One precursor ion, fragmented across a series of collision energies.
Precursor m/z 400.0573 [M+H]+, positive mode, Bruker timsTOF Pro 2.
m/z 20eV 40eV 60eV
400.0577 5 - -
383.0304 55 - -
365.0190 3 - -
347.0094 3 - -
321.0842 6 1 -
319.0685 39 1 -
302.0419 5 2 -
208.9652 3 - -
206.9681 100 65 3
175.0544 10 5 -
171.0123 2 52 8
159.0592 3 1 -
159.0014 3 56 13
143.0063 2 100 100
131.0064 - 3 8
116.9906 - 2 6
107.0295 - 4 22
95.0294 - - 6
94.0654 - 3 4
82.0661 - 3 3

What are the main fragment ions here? 383.0304 C13H17ClFN2O4S2+, 319.0685 C13H17ClFN2O2S+, 143.0063 C7H5ClF+, 107.0295 C7H4F+. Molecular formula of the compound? C13H19ClFN3O4S2. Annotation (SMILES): Cc1cc(S(=O)(=O)N2CCCC(CNS(N)(=O)=O)C2)c(Cl)cc1F.
